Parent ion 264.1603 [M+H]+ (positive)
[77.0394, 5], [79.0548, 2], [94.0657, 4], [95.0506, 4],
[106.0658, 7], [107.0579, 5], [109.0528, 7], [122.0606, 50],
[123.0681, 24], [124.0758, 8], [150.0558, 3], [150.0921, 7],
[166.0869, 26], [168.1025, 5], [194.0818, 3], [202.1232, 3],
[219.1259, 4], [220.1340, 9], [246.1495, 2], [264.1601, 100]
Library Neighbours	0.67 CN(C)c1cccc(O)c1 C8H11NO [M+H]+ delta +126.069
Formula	C15H21NO3
Smiles	Cc1cc(NC(=O)CC2CCC2)ccc1OCCO
Instrument	Bruker timsTOF Pro 2
Collision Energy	20/40/60 eV combined
Ccs	168.5
